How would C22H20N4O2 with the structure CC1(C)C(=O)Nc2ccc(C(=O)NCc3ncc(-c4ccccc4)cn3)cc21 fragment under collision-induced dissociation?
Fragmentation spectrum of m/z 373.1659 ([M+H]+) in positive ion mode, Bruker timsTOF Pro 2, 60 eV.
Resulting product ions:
strong (>30%): 117.0577 [C8H7N+] 145.0526 160.0761 [C10H10NO+] 188.0710 [C11H10NO2+]
medium (5-30%): 115.0547 [C9H7+] 131.0733 [C9H9N+] 132.0812 [C9H10N+] 173.0476
